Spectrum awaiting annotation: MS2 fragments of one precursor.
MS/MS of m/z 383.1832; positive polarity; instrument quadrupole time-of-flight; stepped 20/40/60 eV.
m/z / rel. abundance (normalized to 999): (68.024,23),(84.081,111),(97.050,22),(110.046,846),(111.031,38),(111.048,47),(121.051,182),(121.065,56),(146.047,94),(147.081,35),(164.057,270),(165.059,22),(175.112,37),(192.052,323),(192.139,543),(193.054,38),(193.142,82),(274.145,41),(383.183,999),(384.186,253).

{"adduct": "[M+H]+", "formula": "C19H22N6O3", "smiles": "c1cc(OC)cc(C2CCN(C(=O)CCc3nc(-c4nnc[nH]4)no3)CC2)c1"}
